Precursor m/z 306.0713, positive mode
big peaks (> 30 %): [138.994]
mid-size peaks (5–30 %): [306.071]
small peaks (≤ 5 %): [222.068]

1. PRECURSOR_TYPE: [M+H]+
2. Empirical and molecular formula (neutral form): C16H16ClNOS
3. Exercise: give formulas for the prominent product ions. 138.994 C7H4ClO+
4. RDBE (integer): 9
5. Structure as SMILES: c1ccc(Cl)c(C(=O)N2CCC(c3ccsc3)CC2)c1
6. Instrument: Orbitrap ID-X
7. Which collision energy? NCE 30%
